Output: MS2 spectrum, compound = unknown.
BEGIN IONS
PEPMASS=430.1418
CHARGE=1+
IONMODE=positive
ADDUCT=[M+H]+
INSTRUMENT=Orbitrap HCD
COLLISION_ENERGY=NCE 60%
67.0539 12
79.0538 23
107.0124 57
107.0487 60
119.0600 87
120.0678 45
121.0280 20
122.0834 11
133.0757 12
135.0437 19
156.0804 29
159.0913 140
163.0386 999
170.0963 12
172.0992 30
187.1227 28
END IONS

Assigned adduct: [M+H]+. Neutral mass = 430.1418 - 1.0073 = 429.1345 Da.
Of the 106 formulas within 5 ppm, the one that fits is C21H23N3O5S (-3.1 ppm, RDBE 12).
Main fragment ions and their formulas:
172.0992 C11H12N2+, loss of C10H12NO5S
163.0386 C9H7O3+, loss of C12H17N3O2S
159.0913 C10H11N2+, loss of C11H13NO5S
120.0678 C7H8N2+, loss of C14H16NO5S
119.0600 C7H7N2+, loss of C14H17NO5S
107.0487 C7H7O+, loss of C14H17N3O4S
107.0124 C6H3O2+, loss of C15H21N3O3S
Fragment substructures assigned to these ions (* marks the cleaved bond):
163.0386 *C(=O)c1cccc2c1OCCO2
Output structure CN1c2ccccc2N(C2CCN(C(=O)c3cccc4c3OCCO4)CC2)S1(=O)=O, formula C21H23N3O5S.
